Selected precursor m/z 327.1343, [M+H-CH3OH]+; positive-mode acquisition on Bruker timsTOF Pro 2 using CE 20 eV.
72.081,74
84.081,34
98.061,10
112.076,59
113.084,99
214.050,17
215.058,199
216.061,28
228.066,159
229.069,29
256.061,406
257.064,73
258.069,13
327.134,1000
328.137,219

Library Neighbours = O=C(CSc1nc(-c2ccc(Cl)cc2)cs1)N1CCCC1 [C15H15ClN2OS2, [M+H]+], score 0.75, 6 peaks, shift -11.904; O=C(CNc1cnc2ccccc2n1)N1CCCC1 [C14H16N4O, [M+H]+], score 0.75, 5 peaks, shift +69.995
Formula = C19H22N2O5
Precursor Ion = C18H19N2O4+
Fragments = 256.061 C14H10NO4+, 228.066 C13H10NO3+, 113.084 C6H11NO+, 112.076 C6H10NO+, 84.081 C5H10N+, 72.081 C4H10N+
Smiles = c1ccc(NC(=O)c2ccc(COC)o2)cc1OCC(=O)N1CCCC1
